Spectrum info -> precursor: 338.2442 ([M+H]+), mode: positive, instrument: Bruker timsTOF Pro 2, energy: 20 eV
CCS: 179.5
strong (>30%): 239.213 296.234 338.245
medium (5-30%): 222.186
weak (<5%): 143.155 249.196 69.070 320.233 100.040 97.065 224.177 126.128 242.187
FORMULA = C18H31N3O3
SMILES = CC(=O)NCC(=O)NCC1CCC(CNC(=O)C2(C)CCC2)CC1
